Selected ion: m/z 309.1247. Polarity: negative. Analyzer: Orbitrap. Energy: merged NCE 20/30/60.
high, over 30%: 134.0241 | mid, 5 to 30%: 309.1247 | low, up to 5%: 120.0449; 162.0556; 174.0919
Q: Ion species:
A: [M-H]-
Q: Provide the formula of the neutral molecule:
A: C18H18N2O3
Q: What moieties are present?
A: amide, benzene ring
Q: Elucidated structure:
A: Cc1cc(C)cc(NC(=O)CCn2c(=O)oc3ccccc32)c1
